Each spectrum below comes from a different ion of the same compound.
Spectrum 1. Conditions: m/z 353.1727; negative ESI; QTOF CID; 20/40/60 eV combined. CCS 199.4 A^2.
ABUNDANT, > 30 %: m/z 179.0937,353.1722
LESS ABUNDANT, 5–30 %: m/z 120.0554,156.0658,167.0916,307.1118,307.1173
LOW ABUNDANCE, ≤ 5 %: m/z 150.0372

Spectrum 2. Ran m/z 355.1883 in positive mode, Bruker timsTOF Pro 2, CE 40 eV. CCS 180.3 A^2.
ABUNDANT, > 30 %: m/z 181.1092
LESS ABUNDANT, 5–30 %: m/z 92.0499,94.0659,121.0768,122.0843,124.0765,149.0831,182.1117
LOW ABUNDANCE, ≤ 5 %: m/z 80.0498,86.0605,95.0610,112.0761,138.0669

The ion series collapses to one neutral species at 354.1800 from 353.1727 as [M-H]-; 354.1810 from 355.1883 as [M+H]+.
1. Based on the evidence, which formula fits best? C18H22N6O2
2. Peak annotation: from the [M-H]- precursor, 179.0937 C8H11N4O-; 120.0554 C6H6N3-
3. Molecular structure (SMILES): C1C(c2c[nH]nn2)C(OC)CN1Cc1nc(CCc2ccccc2)no1
